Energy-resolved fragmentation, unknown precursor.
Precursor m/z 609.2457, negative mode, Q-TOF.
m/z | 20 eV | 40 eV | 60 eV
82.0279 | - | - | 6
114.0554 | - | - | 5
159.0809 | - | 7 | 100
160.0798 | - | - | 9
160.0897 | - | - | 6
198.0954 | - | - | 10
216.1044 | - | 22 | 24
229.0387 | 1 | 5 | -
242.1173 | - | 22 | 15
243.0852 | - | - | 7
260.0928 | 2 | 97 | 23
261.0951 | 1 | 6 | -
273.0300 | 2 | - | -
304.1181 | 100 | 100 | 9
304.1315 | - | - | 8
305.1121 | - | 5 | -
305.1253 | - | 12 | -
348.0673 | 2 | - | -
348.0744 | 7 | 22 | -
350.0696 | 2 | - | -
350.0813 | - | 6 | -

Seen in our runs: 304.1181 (C16H18NO5-) tops the low-energy scan, 159.0809 (C11H11O-) tops the high-energy scan.
{"adduct": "[2M-H]-", "fragments": "304.1181 C16H18NO5-, 260.0928 C14H14NO4-, 242.1173 C15H16NO2-, 216.1044 C13H14NO2-, 159.0809 C11H11O-", "formula": "C16H19NO5", "smiles": "N(C(=O)c1oc2c(C)ccc(C)c2c1C)C(C(=O)O)C(C)O", "name": "(2S,3R)-3-hydroxy-2-[(3,4,7-trimethyl-1-benzofuran-2-yl)formamido]butanoic acid"}
